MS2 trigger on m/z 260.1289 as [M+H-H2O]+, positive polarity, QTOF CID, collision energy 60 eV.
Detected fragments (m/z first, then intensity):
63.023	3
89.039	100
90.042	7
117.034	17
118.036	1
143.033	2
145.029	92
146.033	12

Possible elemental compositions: C12H20FNO5 (-1.3 ppm), C16H15N5 (-2.0 ppm), C15H19NO4 (+2.8 ppm), C13H24FNS2 (-4.4 ppm), C9H20N5O3P (+6.5 ppm); 16 CHNOPSFCl formulas within 10 ppm
Which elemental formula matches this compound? C15H19NO4
Note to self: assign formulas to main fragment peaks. 145.029 C9H5O2+, 117.034 C8H5O+, 89.039 C7H5+
What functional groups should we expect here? amide, alcohol, benzene ring, furan
Propose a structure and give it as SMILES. CN(CC(C)(CO)CO)C(=O)c1coc2ccccc12
